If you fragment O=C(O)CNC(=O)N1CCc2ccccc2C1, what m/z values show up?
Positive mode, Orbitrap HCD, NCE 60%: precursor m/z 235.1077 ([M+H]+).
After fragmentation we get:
SHORT (below 5%): m/z 133.0647 / 145.0522
MEDIUM (5-30%): m/z 91.0539 / 105.0696 / 116.0493 / 117.0697 / 140.0494
TALL (above 30% of base peak): m/z 115.0540 / 142.0651 / 160.0757
